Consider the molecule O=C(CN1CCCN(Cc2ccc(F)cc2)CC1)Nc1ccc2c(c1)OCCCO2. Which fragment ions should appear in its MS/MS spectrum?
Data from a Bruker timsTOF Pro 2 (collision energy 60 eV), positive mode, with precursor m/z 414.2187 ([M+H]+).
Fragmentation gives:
- 70.065 (0.03) [C4H8N+]
- 82.065 (0.04) [C5H8N+]
- 83.029 (0.04)
- 84.081 (0.05) [C5H10N+]
- 109.045 (1.00) [C7H6F+]
- 111.092 (0.03) [C6H11N2+]
- 113.108 (0.04) [C6H13N2+]
- 150.068 (0.02)
- 152.088 (0.02) [C9H11FN+]
- 164.088 (0.03) [C10H11FN+]
- 178.087 (0.11)
Ion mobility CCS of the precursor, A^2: 199.8
